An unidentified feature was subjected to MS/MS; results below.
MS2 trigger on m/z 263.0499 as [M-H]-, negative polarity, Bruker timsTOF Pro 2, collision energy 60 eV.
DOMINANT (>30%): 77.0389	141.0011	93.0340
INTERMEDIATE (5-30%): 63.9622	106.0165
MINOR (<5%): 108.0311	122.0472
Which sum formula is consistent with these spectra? C12H12N2O3S
Proposed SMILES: COc1ccc(NS(=O)(=O)c2ccccc2)cn1
